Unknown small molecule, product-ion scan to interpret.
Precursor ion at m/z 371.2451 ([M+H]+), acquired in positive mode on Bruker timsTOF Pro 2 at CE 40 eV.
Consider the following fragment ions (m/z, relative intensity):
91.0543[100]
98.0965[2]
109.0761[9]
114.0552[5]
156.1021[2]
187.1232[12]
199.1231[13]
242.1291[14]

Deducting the [M+H]+ adduct from the precursor gives 371.2451 - 1.0073 = 370.2378 Da.
For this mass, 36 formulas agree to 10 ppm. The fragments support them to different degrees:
C21H30N4O2 +2.6 ppm, 100%
C26H30N2 -8.3 ppm, 86%
C19H29F3N4 +9.2 ppm, 87%
C17H26N10 +9.8 ppm, 95%
Anyone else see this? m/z 114.0552 fits C5H8NO2+ from C21H30N4O2 but nothing from C17H26N10.
Most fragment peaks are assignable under C21H30N4O2, so it is kept (+2.6 ppm, RDBE 9).
Assign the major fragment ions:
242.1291 C14H16N3O+, loss of C7H15NO
199.1231 C13H15N2+, loss of C8H16N2O2
187.1232 C12H15N2+, loss of C9H16N2O2
114.0552 C5H8NO2+, loss of C16H23N3
109.0761 C6H9N2+, loss of C15H22N2O2
91.0543 C7H7+, loss of C14H24N4O2; benzyl/tropylium
The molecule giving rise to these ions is COC1CCN(C(=O)NCc2c(C)nn(Cc3ccccc3)c2C)C(C)C1 (C21H30N4O2).
